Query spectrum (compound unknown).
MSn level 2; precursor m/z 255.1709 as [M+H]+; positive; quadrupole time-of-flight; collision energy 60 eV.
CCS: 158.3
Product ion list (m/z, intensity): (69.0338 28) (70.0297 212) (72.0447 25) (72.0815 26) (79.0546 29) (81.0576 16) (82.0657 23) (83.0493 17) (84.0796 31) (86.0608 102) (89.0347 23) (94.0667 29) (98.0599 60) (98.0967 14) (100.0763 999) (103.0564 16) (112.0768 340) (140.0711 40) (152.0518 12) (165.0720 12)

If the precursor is [M+H]+, then M = 255.1709 - 1.0073 = 254.1636 Da.
Formula: C13H22N2O3, +2.3 ppm, RDBE 4 (one of 8 candidates at 10 ppm).
Working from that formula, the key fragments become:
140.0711 C7H10NO2+, loss of C6H13NO
112.0768 C6H10NO+, loss of C7H13NO2
100.0763 C5H10NO+, loss of C8H13NO2; methylene-morpholinium
98.0599 C5H8NO+, loss of C8H15NO2
86.0608 C4H8NO+, loss of C9H15NO2
84.0796 C5H10N+, loss of C8H13NO3
70.0297 C3H4NO+, loss of C10H19NO2
Substructures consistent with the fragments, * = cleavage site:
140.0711 *CCC(=O)N1CCOCC1*
100.0763 *CCCC(=O)NC
98.0599 *CCCC(=O)NC
86.0608 *CCC(=O)NC
Taken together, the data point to 5-(3-cyclopropylmorpholin-4-yl)-N-methyl-5-oxopentanamide (C13H22N2O3; CNC(=O)CCCC(=O)N1CCOCC1C1CC1).
